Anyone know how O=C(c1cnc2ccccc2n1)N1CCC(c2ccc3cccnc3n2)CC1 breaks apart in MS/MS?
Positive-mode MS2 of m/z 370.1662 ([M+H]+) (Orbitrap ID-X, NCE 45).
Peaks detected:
{"peaks": [[129.0446, 14, "C8H5N2+"], [131.0603, 17, "C8H7N2+"], [147.0551, 45], [171.0917, 15, "C11H11N2+"], [183.0916, 19, "C12H11N2+"], [197.1073, 100, "C13H13N2+"], [212.1183, 42, "C13H14N3+"], [370.1657, 37, "C22H20N5O+"]]}
